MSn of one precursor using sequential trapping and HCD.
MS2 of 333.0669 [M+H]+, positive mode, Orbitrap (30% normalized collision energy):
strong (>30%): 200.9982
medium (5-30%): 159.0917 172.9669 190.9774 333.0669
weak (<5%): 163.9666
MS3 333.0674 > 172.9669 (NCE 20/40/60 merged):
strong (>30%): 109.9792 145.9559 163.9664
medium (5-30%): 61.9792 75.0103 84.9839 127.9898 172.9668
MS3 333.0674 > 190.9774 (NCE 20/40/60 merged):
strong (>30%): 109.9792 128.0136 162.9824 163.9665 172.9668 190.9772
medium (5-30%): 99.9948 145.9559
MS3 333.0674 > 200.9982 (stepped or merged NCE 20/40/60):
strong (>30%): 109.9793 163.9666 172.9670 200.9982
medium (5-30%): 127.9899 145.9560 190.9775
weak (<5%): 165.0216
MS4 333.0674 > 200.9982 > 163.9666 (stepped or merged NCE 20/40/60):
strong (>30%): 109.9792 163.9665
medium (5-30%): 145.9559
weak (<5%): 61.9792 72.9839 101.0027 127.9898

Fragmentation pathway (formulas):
C16H15Cl2N4+ -(C10H12N2)-> C6H3Cl2N2+
C16H15Cl2N4+ -(C8H8N2)-> C8H7Cl2N2+
Formula: C16H14Cl2N4
Smiles: c1(N2CC(n3c(C)nc4ccccc43)C2)ncc(Cl)cc1Cl
